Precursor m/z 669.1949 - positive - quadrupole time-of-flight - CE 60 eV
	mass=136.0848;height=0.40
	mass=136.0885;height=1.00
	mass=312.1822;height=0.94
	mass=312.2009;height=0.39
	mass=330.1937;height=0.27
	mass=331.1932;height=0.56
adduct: [2M+Na]+
formula: C15H18ClN3O3
groups: amide; alcohol; aniline nitrogen; benzene ring; aryl chloride
smiles: Cc1nc(CNc2ccc(C(=O)NCCO)c(Cl)c2)oc1C
